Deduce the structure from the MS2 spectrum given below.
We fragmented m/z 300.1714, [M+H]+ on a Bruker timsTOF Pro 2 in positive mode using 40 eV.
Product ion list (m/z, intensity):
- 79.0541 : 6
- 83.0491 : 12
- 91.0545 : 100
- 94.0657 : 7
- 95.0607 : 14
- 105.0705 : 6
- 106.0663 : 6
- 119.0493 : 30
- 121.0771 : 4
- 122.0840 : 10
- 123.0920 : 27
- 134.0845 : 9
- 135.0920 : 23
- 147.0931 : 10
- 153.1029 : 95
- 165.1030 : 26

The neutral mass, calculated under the [M+H]+ assumption, is 300.1714 - 1.0073 = 299.1641 Da.
formula_candidates=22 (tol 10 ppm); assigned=C17H21N3O2; error=+2.5 ppm; rdbe=9
Observed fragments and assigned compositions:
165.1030 C9H13N2O+, loss of C8H9NO
153.1029 C8H13N2O+, loss of C9H9NO
135.0920 C8H11N2+, loss of C9H11NO2
123.0920 C7H11N2+, loss of C10H11NO2
119.0493 C8H7O+, loss of C9H15N3O
95.0607 C5H7N2+, loss of C12H15NO2
91.0545 C7H7+, loss of C10H15N3O2
Rough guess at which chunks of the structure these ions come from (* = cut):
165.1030 *CC1CCOC1c1ccnn1C
153.1029 *C1CCOC1c1ccnn1C
119.0493 *C(=O)C1C=CC=CC=C1
95.0607 *C(*)c1ccnn1C
Compound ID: N-{[(2R,3S)-2-(1-methyl-1H-pyrazol-5-yl)oxolan-3-yl]methyl}cyclohepta-2,4,6-triene-1-carboxamide; molecular formula C17H21N3O2; SMILES Cn1nccc1C1OCCC1CNC(=O)C1C=CC=CC=C1
